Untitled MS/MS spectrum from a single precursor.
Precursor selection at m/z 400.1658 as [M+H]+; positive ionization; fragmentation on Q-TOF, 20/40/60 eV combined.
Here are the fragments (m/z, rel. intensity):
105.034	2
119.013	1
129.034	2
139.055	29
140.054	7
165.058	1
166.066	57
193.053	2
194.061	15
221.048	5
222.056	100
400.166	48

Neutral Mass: 399.1583
Precursor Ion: C24H22N3O3+
Fragments: 222.056 C14H8NO2+, 221.048 C14H7NO2+, 194.061 C13H8NO+, 166.066 C12H8N+
Diagnostic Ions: 105.034 = benzoyl
Formula: C24H21N3O3
Rdbe: 16
Groups: amide; aniline nitrogen; benzene ring; morpholine
Name: N-[2-(morpholin-4-yl)phenyl]-3-phenyl-2,1-benzoxazole-5-carboxamide
Smiles: O=C(Nc1ccccc1N1CCOCC1)c1ccc2noc(-c3ccccc3)c2c1
